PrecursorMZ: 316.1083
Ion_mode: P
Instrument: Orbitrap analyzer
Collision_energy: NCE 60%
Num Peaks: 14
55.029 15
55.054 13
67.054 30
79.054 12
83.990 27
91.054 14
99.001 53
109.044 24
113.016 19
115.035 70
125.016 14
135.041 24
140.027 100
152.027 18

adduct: [M+H]+
neutral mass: 315.1017
precursor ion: C14H17F3N3S+
formula: C14H16F3N3S
smiles: Cc1nsc(N2CCC(C(F)(F)F)C3(CCC3)C2)c1C#N
